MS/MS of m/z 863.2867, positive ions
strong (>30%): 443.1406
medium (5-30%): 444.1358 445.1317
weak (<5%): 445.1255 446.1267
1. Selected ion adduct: [2M+Na]+
2. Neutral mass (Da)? 420.1508
3. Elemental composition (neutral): C24H24N2O3S
4. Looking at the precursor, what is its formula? C48H48N4NaO6S2+
5. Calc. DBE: 14
6. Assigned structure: O=C(NC(c1ccccc1)c1ccccc1)c1cccc(S(=O)(=O)N2CCCC2)c1
7. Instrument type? Bruker timsTOF Pro 2
8. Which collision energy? 40 eV
9. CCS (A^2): 285.9
